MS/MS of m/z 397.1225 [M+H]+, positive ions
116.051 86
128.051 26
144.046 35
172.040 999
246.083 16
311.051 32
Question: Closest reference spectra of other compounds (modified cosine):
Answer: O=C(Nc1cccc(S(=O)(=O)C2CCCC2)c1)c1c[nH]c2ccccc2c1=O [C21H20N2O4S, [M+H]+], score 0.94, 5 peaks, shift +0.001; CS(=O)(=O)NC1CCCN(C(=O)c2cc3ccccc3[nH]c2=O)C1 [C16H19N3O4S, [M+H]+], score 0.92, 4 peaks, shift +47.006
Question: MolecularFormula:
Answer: C21H20N2O4S
Question: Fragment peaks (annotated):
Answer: 172.040 C10H6NO2+, 144.046 C9H6NO+, 116.051 C8H6N+
Question: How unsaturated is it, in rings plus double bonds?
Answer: 13
Question: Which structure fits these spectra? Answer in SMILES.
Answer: O=C(Nc1cccc(S(=O)(=O)C2CCCC2)c1)c1cc2ccccc2[nH]c1=O
Question: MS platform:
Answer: Bruker timsTOF Pro 2
Question: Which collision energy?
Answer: 40 eV
Question: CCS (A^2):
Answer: 193.4
